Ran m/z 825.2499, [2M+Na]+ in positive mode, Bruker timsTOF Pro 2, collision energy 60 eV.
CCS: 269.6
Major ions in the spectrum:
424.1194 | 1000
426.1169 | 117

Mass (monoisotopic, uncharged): 401.1306. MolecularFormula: C21H21ClFN3O2.
